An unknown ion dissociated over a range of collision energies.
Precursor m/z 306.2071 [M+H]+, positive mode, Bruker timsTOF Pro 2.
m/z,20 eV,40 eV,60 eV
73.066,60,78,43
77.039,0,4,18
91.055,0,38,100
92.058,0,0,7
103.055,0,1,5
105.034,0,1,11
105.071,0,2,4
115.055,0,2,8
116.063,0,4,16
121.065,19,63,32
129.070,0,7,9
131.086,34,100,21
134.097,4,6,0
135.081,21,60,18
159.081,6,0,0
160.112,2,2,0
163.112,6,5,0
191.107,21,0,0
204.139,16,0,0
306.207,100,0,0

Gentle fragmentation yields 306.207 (C18H28NO3+) as the main ion, while stronger fragmentation makes 91.055 (C7H7+) the main ion.
List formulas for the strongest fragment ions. 204.139 C13H18NO+; 191.107 C12H15O2+; 131.086 C10H11+; 116.063 C9H8+; 91.055 C7H7+; 77.039 C6H5+; 73.066 C4H9O+
Proposed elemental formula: C18H27NO3
Can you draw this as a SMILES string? COC(=O)C(C)(C)C(NC(C)C1CCOC1)c1ccccc1
